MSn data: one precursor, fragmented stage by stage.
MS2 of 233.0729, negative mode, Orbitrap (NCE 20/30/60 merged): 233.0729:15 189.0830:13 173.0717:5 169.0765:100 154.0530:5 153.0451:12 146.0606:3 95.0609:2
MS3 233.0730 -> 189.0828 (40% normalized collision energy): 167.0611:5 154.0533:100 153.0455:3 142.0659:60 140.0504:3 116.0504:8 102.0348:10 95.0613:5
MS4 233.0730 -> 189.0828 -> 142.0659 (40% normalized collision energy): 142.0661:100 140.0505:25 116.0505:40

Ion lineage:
C12H10FN2O2- -(CO2)-> C11H10FN2- -(CH2FN)-> C10H8N-
Ion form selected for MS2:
[M-H]-
Predicted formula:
C12H11FN2O2
Proposed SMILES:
c1c(C(=O)O)ccc(-n2nc(C)cc2C)c1F
